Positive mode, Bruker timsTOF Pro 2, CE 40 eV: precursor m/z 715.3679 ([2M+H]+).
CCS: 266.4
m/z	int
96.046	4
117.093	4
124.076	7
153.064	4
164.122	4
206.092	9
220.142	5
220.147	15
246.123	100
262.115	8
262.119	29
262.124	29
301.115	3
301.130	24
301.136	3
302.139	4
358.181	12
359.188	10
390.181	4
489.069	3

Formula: C18H23N5O3
Precursor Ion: C36H47N10O6+
Smiles: Cc1ncc(CNC(=O)C2CC(=O)N(C3CC3)C2c2cnn(C)c2C)o1
